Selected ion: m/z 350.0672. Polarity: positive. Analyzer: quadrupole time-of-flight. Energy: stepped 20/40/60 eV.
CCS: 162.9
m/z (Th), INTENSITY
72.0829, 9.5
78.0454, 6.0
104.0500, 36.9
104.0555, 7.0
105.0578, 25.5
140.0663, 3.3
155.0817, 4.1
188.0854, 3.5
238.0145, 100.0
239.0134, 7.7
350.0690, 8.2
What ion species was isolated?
[M+H-NH3]+
Which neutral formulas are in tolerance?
C14H17F3N2O4S (+1.0 ppm), C15H18F4N2S2 (+4.7 ppm), C11H21F2O9P (-7.2 ppm), C24H14O4 (-7.5 ppm); 147 CHNOPSFCl formulas within 10 ppm
Q: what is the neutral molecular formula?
C14H17F3N2O4S
Deduce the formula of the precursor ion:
C14H15F3NO4S+
Annotated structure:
NC(=O)C1(CNc2ccccc2S(=O)(=O)C(F)(F)F)CCOCC1
